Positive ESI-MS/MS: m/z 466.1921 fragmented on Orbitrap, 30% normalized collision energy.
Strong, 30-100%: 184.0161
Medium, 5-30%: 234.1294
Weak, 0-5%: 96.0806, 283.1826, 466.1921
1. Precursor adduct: [M+H]+
2. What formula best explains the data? C23H29ClFN3O4
3. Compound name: cisapride
4. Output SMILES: COc1cc(N)c(Cl)cc1C(=O)NC1CCN(CCCOc2ccc(F)cc2)CC1OC
